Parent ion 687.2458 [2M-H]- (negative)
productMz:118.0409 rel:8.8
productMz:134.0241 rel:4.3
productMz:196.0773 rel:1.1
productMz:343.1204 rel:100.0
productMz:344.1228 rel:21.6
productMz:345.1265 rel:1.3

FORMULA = C20H16N4O2
FRAGMENTS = 343.1204 C20H15N4O2-, 134.0241 C7H4NO2-, 118.0409 C6H4N3-
SMILES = O=C(Nc1ccccc1O)c1ccc(Cn2nnc3ccccc32)cc1
INSTRUMENT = Bruker timsTOF Pro 2
COLLISION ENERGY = stepped 20/40/60 eV
CCS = 263.9
